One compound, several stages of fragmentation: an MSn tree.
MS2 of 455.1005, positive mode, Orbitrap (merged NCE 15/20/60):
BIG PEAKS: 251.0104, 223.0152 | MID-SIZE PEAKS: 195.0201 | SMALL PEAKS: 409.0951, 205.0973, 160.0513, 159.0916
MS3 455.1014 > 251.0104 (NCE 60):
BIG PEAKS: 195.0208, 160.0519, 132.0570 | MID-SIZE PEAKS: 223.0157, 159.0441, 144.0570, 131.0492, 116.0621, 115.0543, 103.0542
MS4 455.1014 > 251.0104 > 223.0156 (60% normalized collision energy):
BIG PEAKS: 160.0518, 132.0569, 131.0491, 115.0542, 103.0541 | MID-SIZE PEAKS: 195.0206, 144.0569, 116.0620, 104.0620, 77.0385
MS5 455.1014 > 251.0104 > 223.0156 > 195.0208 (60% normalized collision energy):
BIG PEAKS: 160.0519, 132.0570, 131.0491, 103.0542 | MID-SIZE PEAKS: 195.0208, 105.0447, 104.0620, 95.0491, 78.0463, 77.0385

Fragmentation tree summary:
C23H20ClN2O6+ -(C11H12N2O2)-> C12H8ClO4+ -(CO)-> C11H8ClO3+ -(CO)-> C10H8ClO2+
1. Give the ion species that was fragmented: [M+H]+
2. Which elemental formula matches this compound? C23H19ClN2O6
3. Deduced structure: Cc1c(CC(=O)NC(Cc2c[nH]c3ccccc23)C(=O)O)c(=O)oc2cc(O)c(Cl)cc12
